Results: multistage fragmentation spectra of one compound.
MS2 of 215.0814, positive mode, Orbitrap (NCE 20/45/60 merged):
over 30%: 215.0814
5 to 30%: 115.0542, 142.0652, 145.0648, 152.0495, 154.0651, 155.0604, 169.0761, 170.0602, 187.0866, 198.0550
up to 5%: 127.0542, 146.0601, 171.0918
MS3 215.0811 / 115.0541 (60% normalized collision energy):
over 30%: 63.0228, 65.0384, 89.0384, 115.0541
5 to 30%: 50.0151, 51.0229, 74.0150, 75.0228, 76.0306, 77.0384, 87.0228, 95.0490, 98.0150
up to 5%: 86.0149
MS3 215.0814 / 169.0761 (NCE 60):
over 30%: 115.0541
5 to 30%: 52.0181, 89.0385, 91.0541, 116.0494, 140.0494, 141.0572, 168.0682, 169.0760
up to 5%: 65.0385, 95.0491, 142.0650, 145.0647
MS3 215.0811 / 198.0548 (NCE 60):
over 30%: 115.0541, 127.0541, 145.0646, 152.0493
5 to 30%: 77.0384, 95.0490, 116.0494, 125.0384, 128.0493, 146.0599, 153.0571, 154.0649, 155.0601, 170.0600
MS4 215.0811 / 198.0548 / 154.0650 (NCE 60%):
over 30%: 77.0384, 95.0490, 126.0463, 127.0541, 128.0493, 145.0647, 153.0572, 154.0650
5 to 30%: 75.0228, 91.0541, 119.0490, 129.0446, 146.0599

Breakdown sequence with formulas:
C12H11N2O2+, minus CH2O2 gives C11H9N2+
C12H11N2O2+, minus H3N gives C12H8NO2+, minus CO2 gives C11H8N+
- What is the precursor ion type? [M+H]+
- Neutral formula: C12H10N2O2
- Structure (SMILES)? c1cccc(-c2cc(C(=O)O)cnc2N)c1
